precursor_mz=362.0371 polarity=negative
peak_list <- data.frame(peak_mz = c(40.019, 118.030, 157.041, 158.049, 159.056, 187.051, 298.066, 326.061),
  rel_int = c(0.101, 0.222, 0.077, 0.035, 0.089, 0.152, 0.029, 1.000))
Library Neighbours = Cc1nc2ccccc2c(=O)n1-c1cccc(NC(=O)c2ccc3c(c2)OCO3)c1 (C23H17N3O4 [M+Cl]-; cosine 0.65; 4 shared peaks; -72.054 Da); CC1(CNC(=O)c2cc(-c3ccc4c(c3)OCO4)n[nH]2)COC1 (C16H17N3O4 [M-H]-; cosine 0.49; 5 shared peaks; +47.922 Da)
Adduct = [M+Cl]-
Formula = C16H13N3O3S
Fragments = 326.061 C16H12N3O3S-; 187.051 C10H7N2O2-; 159.056 C9H7N2O-; 157.041 C9H5N2O-; 40.019 C2H2N-
Smiles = O=C(NCc1ccsc1)c1cc(-c2ccc3c(c2)OCO3)n[nH]1
Instrument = Orbitrap ID-X, MSn scans merged into one pseudo-MS2
Collision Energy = NCE 15/20/40/60 merged
